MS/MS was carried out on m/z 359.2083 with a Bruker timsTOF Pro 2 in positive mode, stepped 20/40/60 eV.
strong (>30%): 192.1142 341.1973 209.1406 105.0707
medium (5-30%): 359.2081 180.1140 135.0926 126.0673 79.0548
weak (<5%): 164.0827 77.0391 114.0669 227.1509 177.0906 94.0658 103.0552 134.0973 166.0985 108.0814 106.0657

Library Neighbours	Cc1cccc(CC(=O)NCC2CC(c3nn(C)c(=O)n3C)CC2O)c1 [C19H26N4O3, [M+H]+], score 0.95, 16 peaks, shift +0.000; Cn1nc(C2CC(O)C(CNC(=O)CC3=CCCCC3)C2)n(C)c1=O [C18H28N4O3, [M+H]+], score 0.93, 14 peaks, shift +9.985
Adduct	[M+H]+
Neutral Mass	358.2005
Formula	C19H26N4O3
Fragments	341.1973 C19H25N4O2+, 209.1406 C10H17N4O+, 192.1142 C10H14N3O+, 180.1140 C9H14N3O+, 105.0707 C8H9+
Diagnostic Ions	77.0391 = phenyl
Smiles	Cc1ccccc1CC(=O)NCC1CC(c2nn(C)c(=O)n2C)CC1O
